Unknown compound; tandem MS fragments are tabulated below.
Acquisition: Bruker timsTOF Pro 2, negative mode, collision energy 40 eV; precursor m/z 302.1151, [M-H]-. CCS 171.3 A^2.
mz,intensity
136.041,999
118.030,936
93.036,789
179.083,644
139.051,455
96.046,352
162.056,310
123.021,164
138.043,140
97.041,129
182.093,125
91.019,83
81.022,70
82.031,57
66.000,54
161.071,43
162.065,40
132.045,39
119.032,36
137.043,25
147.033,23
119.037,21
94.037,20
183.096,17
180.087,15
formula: C15H17N3O4
smiles: Cc1noc(C)c1C(=O)NCCNC(=O)c1ccccc1O
name: N-{2-[(3,5-dimethyl-1,2-oxazol-4-yl)formamido]ethyl}-2-hydroxybenzamide
